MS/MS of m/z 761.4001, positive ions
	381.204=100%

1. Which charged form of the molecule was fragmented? [2M+H]+
2. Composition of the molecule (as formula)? C20H24N6O2
3. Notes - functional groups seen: amide, pyridine, piperidine, pyrazole
4. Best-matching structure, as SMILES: Cn1cc(C(=O)NCC2CCN(c3ccncc3)CC2)c(=O)c2cnn(C)c21
5. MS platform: Bruker timsTOF Pro 2
6. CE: stepped 20/40/60 eV
7. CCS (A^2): 248.0
